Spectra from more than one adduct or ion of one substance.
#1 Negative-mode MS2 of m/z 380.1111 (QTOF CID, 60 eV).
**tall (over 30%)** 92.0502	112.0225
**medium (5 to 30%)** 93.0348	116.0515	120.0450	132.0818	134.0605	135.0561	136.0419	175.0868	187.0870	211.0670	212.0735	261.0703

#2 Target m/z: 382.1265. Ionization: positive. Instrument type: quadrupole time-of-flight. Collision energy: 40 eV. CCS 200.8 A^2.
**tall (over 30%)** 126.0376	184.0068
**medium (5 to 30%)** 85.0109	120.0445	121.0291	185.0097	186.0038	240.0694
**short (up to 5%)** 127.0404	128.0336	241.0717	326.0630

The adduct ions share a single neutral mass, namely 381.1184 from 380.1111 as [M-H]-, 381.1192 from 382.1265 as [M+H]+.
FORMULA	C17H23N3O3S2
FRAGMENTS	from the [M-H]- precursor, 211.0670 C10H13NO2S-, 134.0605 C8H8NO-, 132.0818 C9H10N-, 112.0225 C5H6NS-, 92.0502 C6H6N-
SMILES	Cc1nc(CCNC(=O)c2ccc(S(=O)(=O)NC(C)(C)C)cc2)cs1
